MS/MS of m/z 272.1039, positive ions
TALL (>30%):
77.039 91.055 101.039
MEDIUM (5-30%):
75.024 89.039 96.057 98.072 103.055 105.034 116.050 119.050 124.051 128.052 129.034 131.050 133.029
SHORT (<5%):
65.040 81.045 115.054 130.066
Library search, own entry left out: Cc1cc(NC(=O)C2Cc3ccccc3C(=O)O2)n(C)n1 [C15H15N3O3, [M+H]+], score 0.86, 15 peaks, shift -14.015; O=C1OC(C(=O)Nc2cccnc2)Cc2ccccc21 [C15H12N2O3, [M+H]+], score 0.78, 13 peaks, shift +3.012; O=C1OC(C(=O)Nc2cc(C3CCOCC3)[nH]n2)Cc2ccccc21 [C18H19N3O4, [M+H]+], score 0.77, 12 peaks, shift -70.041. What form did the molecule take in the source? [M+H]+. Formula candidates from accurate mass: C11H14FN3O4 (-0.8 ppm), C11H20ClF2NS (-2.5 ppm), C14H13N3O3 (+3.4 ppm), C8H15F2N3O5 (-5.0 ppm); 26 CHNOPSFCl formulas within 10 ppm. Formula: C14H13N3O3. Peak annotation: 101.039 C8H5+; 91.055 C7H7+; 77.039 C6H5+. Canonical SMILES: Cc1cc(NC(=O)C2Cc3ccccc3C(=O)O2)[nH]n1. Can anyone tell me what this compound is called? N-(3-methyl-1H-pyrazol-5-yl)-1-oxo-3,4-dihydro-1H-2-benzopyran-3-carboxamide. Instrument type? Bruker timsTOF Pro 2. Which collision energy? 60 eV.
